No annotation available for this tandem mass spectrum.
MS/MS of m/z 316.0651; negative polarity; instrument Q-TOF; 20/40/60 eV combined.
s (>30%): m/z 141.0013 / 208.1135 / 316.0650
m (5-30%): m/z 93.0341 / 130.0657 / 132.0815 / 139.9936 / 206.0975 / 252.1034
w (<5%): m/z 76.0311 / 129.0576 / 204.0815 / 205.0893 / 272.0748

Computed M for [M-H]-: 316.0651 + 1.0073 = 317.0724
The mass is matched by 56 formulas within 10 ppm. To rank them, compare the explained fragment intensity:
C16H15NO4S +0.6 ppm, 97%
C13H16FNO5S -3.0 ppm, 90%
C9H21ClN3O3PS -1.9 ppm, 83%
C8H17ClFN5O3S -0.3 ppm, 65%
C8H15Cl2F2N7 -3.2 ppm, 60%
We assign C16H15NO4S, which fits the MS/MS peaks best (+0.6 ppm; RDBE = 10).
Given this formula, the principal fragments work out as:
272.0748 C15H14NO2S-, loss of carbon dioxide (CO2)
141.0013 C6H5O2S-, loss of C10H9NO2
139.9936 C6H4O2S-, loss of C10H10NO2
132.0815 C9H10N-, loss of C7H4O4S
130.0657 C9H8N-, loss of C7H6O4S
93.0341 C6H5O-, loss of C10H9NO3S
76.0311 C6H4-, loss of C10H10NO4S
Here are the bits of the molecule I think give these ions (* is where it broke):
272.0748 *c1ccc(S(=O)(=O)Nc2ccc3c(c2)CCC3)cc1
141.0013 *c1ccc(S(*)(=O)=O)cc1
139.9936 *c1ccc(S(*)(=O)=O)cc1
132.0815 *Nc1ccc2c(c1)CCC2
Our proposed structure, O=C(O)c1ccc(S(=O)(=O)Nc2ccc3c(c2)CCC3)cc1, matches the formula C16H15NO4S.
